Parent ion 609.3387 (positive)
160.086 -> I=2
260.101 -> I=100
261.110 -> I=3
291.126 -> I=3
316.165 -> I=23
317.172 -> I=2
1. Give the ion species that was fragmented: [2M+Na]+
2. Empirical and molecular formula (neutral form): C15H23N3O3
3. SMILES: CC1CC1c1cc(NC(=O)CCC(=O)OC(C)(C)C)[nH]n1
4. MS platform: Bruker timsTOF Pro 2
5. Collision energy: 40 eV
6. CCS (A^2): 248.1
